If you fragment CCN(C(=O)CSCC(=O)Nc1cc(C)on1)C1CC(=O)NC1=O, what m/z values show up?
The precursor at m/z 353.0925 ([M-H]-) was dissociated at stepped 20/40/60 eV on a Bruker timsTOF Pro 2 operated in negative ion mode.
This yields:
<pre>
183.078 (100) "C8H11N2O3-"
353.092 (77) "C14H17N4O5S-"
170.029 (57) "C7H8NO2S-"
213.035 (37) "C8H9N2O3S-"
214.041 (31)
95.014 (12) "C5H3O2-"
112.040 (9) "C5H6NO2-"
139.050 (9) "C6H7N2O2-"
113.071 (9) "C5H9N2O-"
96.009 (7) "C4H2NO2-"
97.040 (6) "C4H5N2O-"
255.045 (6) "C10H11N2O4S-"
140.989 (6)
181.061 (5) "C8H9N2O3-"
138.056 (4) "C7H8NO2-"
141.997 (3) "C5H4NO2S-"
139.054 (3)
94.029 (2) "C5H4NO-"
171.039 (2)
</pre>
Collision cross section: 183.5
